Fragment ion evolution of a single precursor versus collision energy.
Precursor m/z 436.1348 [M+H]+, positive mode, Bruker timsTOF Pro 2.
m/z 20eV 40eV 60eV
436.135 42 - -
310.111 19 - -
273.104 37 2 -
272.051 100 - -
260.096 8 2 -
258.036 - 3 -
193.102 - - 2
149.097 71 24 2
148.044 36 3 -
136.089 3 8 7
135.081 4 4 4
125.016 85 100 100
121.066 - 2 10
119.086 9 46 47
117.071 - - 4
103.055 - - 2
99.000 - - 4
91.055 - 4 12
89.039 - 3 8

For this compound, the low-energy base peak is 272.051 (C12H15ClNO2S+) and the high-energy base peak is 125.016 (C7H6Cl+).
fragments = 310.111 C15H20NO4S+, 272.051 C12H15ClNO2S+, 149.097 C10H13O+, 148.044 C5H10NO2S+, 125.016 C7H6Cl+, 119.086 C9H11+, 91.055 C7H7+
formula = C22H26ClNO4S
smiles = Cc1cc(C)c(OCC(=O)N(Cc2cccc(Cl)c2)C2CCS(=O)(=O)C2)c(C)c1
